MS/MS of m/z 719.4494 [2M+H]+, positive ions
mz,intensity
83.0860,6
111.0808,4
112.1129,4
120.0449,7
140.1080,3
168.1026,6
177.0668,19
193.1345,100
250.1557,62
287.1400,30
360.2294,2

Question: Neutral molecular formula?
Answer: C20H29N3O3
Question: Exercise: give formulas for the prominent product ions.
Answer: 287.1400 C16H19N2O3+, 250.1557 C13H20N3O2+, 193.1345 C11H17N2O+, 177.0668 C9H9N2O2+, 120.0449 C7H6NO+
Question: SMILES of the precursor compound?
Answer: CCN(CC)C(=O)c1cccc(NC(=O)CNC(=O)C2CCCCC2)c1
Question: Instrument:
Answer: Bruker timsTOF Pro 2
Question: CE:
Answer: 60 eV
Question: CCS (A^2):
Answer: 275.8
